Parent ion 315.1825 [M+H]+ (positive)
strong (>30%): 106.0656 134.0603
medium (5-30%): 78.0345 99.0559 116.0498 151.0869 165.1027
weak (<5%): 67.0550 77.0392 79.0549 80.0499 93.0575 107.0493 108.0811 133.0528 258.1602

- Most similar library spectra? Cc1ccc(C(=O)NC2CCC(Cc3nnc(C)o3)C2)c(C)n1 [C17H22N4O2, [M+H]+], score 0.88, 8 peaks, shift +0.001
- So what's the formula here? C17H22N4O2
- Exercise: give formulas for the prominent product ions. 165.1027 C9H13N2O+; 151.0869 C8H11N2O+; 134.0603 C8H8NO+; 106.0656 C7H8N+; 99.0559 C4H7N2O+
- Report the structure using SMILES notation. CCc1cnccc1C(=O)NC1CCC(Cc2nnc(C)o2)C1
- Instrument: Bruker timsTOF Pro 2
- Which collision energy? 40 eV
- Collision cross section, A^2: 177.9
